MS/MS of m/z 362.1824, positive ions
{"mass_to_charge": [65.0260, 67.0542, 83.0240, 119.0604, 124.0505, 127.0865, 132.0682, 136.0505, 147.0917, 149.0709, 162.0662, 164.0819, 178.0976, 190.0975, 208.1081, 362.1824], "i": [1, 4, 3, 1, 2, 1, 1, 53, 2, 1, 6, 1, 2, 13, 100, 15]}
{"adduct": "[M+H]+", "candidate_formulas": "C17H23N5O4 (+0.3 ppm), C17H29ClFN3S (-1.0 ppm), C10H29ClN7O3P (-1.9 ppm), C15H28N3O5P (-4.2 ppm); 28 CHNOPSFCl formulas within 5 ppm", "formula": "C17H23N5O4", "fragments": "208.1081 C10H14N3O2+; 190.0975 C10H12N3O+; 162.0662 C8H8N3O+; 136.0505 C6H6N3O+; 67.0542 C5H7+", "smiles": "CC(C)c1cc(NC(=O)C(=O)Nc2cc(C3CCCOC3)nn2C)no1", "instrument": "Orbitrap ID-X, MSn scans merged into one pseudo-MS2", "collision_energy": "NCE 20/30/40/60 merged"}
